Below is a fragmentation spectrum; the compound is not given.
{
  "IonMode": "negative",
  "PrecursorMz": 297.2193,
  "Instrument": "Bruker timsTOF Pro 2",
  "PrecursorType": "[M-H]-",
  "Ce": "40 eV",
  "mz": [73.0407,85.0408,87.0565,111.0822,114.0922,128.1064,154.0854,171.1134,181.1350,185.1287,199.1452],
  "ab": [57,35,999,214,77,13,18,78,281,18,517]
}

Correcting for [M-H]-, the parent compound comes out at 297.2193 + 1.0073 = 298.2266 Da.
Accurate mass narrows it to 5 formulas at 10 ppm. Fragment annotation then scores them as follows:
C16H30N2O3 +3.1 ppm, 99%
C9H27FN8O2 +8.3 ppm, 86%
C11H28F2N6O -9.0 ppm, 50%
The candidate C16H30N2O3 wins on explained fragment intensity; error +3.1 ppm, RDBE 3.
Working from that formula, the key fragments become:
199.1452 C10H19N2O2-, loss of C6H10O
181.1350 C10H17N2O-, loss of C6H12O2
171.1134 C8H15N2O2-, loss of C8H14O
111.0822 C7H11O-, loss of C9H18N2O2
87.0565 C3H7N2O-, loss of C13H22O2
Cleaved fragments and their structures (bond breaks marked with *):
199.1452 *NCC(=O)NCC1(O)CCCCCC1
181.1350 *NCC(=O)NCC1(*)CCCCCC1
171.1134 *NC(=O)CNC(=O)CCC(C)C
111.0822 *C1(O)CCCCCC1
Compound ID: N-({[(1-hydroxycycloheptyl)methyl]carbamoyl}methyl)-4-methylpentanamide; molecular formula C16H30N2O3; SMILES C1CCCCCC1(O)CNC(=O)CNC(=O)CCC(C)C
